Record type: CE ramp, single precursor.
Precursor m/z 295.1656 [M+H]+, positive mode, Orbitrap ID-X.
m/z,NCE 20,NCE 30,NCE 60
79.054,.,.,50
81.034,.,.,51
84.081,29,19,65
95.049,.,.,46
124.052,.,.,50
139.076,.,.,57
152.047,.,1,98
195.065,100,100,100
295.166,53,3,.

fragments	195.065 C10H11O4+, 152.047 C8H8O3+, 139.076 C8H11O2+, 124.052 C7H8O2+, 95.049 C6H7O+, 84.081 C5H10N+, 81.034 C5H5O+
formula	C15H22N2O4
smiles	COc1cc(C(=O)NC2CCCNC2)cc(OC)c1OC
name	troxipide
